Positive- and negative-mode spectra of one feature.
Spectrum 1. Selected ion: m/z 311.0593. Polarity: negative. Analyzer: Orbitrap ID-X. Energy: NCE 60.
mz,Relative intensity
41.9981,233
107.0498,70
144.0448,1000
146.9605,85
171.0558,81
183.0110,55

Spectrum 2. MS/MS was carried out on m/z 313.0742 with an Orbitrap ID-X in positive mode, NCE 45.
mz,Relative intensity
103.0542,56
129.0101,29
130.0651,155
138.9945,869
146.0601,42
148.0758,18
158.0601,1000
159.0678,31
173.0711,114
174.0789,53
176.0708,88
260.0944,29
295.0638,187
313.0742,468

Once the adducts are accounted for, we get 312.0666 from 311.0593 as [M-H]-, 312.0669 from 313.0742 as [M+H]+.
Assigned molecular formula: C17H13ClN2O2
Product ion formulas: from the [M-H]- precursor, 171.0558 C10H7N2O-, 144.0448 C9H6NO-, 107.0498 C7H7O-, 41.9981 CNO-
Annotation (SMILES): O=C(NCc1cncc(-c2ccco2)c1)c1cccc(Cl)c1
